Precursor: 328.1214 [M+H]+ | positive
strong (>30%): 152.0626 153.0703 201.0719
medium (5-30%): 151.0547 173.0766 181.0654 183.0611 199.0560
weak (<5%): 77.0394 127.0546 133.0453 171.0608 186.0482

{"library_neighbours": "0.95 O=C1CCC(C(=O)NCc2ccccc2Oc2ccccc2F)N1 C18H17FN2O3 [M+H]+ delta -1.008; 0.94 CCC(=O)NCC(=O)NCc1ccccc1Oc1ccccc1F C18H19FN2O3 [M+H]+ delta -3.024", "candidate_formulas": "C16H14FN5O2 (+3.0 ppm), C13H18ClF4N3 (+4.8 ppm), C7H17F4N5O5 (-7.5 ppm), C11H12F3N9 (-8.1 ppm), C14H22N3O2PS (-8.9 ppm); 48 CHNOPSFCl formulas within 10 ppm", "formula": "C16H14FN5O2", "fragments": "201.0719 C13H10FO+, 183.0611 C13H8F+, 153.0703 C12H9+", "smiles": "O=C(Cn1cnnn1)NCc1ccccc1Oc1ccccc1F", "instrument": "Bruker timsTOF Pro 2", "collision_energy": "20/40/60 eV combined", "ccs": "172.0"}
